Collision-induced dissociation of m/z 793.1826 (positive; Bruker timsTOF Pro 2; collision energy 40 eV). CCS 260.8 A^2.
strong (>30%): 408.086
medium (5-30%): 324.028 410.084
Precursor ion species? [2M+Na]+
Predicted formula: C18H18F3NO3S
